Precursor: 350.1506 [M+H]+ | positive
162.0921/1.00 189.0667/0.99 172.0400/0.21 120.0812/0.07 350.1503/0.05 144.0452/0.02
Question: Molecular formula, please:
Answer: C20H19N3O3
Question: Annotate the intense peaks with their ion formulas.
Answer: 189.0667 C10H9N2O2+, 172.0400 C10H6NO2+, 162.0921 C10H12NO+
Question: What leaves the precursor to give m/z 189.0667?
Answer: C10H11NO
Question: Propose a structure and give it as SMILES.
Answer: CC(=O)Nc1cccc(C(C)NC(=O)c2cc3ccccc3c(=O)[nH]2)c1
Question: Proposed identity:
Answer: N-[1-(3-acetamidophenyl)ethyl]-1-oxo-1,2-dihydroisoquinoline-3-carboxamide
Question: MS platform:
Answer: Bruker timsTOF Pro 2
Question: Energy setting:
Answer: 20 eV
Question: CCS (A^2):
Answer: 180.2
